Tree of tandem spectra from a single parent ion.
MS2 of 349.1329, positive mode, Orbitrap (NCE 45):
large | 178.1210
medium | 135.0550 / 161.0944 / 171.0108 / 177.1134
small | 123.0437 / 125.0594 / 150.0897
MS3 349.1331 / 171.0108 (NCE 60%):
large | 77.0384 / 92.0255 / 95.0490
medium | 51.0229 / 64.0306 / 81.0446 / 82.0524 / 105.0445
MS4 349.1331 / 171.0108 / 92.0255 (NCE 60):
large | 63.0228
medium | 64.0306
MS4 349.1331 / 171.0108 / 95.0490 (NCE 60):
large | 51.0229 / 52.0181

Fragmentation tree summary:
C16H21N4O3S+, minus C9H14N4 gives C7H7O3S+, minus CH3O2S gives C6H4O+
C16H21N4O3S+, minus C9H14N4 gives C7H7O3S+, minus CO2S gives C6H7O+
What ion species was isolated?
[M+H]+
Give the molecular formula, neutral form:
C16H20N4O3S
Structural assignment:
N1(c2nccc(CNS(=O)(=O)c3ccc(OC)cc3)n2)CCCC1
